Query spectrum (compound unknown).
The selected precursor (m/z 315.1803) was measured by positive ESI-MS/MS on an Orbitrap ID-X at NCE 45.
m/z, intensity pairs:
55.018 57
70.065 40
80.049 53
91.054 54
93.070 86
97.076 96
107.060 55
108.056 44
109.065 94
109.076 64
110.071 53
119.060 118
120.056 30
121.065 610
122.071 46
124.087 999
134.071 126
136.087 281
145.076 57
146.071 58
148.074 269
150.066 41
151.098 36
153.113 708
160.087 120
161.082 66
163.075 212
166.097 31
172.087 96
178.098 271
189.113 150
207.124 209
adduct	[M+H]+
formula	C17H22N4O2
smiles	Cc1cccc(OCCC(=O)Nc2cn[nH]c2C2CCNC2)c1
